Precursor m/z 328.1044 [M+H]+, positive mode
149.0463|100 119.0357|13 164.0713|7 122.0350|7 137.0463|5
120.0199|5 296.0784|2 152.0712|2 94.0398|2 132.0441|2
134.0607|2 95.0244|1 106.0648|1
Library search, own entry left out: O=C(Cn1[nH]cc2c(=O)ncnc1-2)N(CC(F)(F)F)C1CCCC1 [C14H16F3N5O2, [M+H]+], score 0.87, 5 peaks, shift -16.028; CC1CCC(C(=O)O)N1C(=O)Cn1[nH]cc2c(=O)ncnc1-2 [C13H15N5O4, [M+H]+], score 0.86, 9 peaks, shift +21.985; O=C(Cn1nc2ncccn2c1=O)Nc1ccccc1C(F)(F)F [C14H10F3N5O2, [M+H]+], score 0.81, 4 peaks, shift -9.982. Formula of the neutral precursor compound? C15H13N5O4. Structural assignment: COC(=O)c1cccc(NC(=O)Cn2[nH]cc3c(=O)ncnc2-3)c1. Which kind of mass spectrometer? Bruker timsTOF Pro 2. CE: 40 eV. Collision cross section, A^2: 179.0.
